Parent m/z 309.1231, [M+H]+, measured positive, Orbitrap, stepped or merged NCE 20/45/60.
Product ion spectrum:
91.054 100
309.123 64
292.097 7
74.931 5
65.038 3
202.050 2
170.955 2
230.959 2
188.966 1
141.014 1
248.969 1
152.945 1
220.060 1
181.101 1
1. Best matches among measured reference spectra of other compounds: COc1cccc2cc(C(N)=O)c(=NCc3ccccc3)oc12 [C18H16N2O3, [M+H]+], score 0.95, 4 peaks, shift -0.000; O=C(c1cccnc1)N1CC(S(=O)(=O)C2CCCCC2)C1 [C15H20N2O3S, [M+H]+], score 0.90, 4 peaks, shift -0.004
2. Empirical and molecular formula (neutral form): C18H16N2O3
3. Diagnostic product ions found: 91.054 = benzyl/tropylium
4. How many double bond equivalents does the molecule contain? 12
5. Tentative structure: COc1ccc2oc(=NCc3ccccc3)c(C(N)=O)cc2c1
